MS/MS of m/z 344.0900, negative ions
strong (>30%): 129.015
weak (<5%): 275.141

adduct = [M-H]-
neutral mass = 345.0959
formula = C14H17F2N3O3S
precursor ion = C14H16F2N3O3S-
smiles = Cc1nn(C)c(C)c1S(=O)(=O)NCCOc1ccc(F)c(F)c1
instrument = Bruker timsTOF Pro 2
collision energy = stepped 20/40/60 eV
ccs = 182.6
